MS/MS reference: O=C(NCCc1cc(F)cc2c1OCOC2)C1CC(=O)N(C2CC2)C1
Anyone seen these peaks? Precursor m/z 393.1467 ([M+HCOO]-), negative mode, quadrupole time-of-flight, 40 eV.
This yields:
+++ [>30%]: 98.0249 [C4H4NO2-],137.0413 [C8H6FO-],167.0508
++ [5-30%]: 167.0815 [C8H11N2O2-],278.0835 [C14H13FNO4-]
+ [<5%]: 124.0767 [C7H10NO-],152.0706 [C8H10NO2-],166.0673 [C9H9FNO-],167.0870,290.0808,347.1511
Ion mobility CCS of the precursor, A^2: 186.9
